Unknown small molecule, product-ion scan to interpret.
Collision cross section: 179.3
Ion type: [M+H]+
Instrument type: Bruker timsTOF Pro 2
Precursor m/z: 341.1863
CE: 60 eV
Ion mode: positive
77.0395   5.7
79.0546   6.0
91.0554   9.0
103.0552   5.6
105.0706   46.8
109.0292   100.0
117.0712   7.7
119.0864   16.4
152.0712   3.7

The [M+H]+ assignment implies a neutral mass of 341.1863 - 1.0073 = 340.1790 Da.
Formula: C20H24N2O3, +1.0 ppm, RDBE 10 (one of 42 candidates at 10 ppm).
Fragment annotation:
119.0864 C9H11+, loss of C11H14N2O3
117.0712 C9H9+, loss of C11H16N2O3
109.0292 C6H5O2+, loss of C14H20N2O
105.0706 C8H9+, loss of C12H16N2O3
91.0554 C7H7+, loss of C13H18N2O3; benzyl/tropylium
We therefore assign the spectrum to c1(C)ccccc1CCC(=O)N1CCN(C(=O)c2ccc(C)o2)CC1, a compound of formula C20H24N2O3.
